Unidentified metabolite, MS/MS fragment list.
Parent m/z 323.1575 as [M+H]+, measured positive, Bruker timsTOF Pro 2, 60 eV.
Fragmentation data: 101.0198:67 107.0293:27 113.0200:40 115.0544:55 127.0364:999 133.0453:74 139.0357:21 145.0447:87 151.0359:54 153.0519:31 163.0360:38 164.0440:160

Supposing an [M+H]+ ion, M works out to 323.1575 - 1.0073 = 322.1502 Da.
Formula: C17H20F2N2O2, +2.9 ppm, RDBE 8 (one of 37 candidates at 10 ppm).
Diagnostic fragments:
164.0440 C10H6F2+, loss of C7H15N2O2
151.0359 C9H5F2+, loss of C8H16N2O2
145.0447 C10H6F+, loss of C7H15FN2O2
133.0453 C9H6F+, loss of C8H15FN2O2
127.0364 C7H5F2+, loss of C10H16N2O2
Everything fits CCC(C#N)(CC)C(=O)NC1CCOC1c1ccc(F)c(F)c1, a C17H20F2N2O2 molecule.
